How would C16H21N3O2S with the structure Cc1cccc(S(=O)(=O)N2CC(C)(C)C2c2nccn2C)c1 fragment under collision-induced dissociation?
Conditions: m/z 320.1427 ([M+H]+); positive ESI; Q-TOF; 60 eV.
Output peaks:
strong (>30%): 91.055 [C7H7+] 137.108 [C8H13N2+]
medium (5-30%): 83.061 [C4H7N2+] 94.066 95.062 96.069 [C5H8N2+] 107.061 [C6H7N2+] 121.077 [C7H9N2+] 122.084 [C7H10N2+]
weak (<5%): 96.082 97.077 [C5H9N2+] 108.081
Ion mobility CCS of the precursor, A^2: 173.1
